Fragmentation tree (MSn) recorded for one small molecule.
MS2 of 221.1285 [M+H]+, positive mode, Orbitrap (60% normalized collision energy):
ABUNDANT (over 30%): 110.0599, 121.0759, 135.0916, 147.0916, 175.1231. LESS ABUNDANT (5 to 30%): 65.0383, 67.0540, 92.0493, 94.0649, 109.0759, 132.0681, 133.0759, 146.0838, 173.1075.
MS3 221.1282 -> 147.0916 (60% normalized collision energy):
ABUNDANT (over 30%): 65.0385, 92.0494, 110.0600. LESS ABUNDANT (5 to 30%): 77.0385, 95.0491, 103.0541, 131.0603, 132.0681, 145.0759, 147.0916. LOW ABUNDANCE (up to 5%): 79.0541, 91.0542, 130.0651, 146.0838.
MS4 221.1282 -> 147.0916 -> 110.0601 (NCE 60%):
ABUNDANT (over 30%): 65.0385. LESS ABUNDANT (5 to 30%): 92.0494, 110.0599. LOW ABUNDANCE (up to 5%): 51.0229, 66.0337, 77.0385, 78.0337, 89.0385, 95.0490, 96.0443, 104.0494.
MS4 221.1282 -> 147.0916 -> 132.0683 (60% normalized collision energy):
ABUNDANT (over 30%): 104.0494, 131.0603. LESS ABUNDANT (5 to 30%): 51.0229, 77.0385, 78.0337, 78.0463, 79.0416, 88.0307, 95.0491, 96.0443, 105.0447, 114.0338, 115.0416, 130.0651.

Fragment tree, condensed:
C12H17N2O2+ -(C3H6O2)-> C9H11N2+ -(CH3)-> C8H8N2+
{"formula": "C12H16N2O2", "smiles": "c1(C)ccc(N2CCCC(C(=O)O)C2)nc1", "name": "1-(5-METHYLPYRIDIN-2-YL)PIPERIDINE-3-CARBOXYLIC ACID"}
